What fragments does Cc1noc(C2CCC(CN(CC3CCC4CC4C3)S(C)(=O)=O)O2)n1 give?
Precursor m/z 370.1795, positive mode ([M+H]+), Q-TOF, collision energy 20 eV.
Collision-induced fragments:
high (> 30 %): 370.1801, 274.0865, 262.0863, 109.1015. mid (5–30 %): 291.1944, 178.0533, 167.0818, 67.0546.
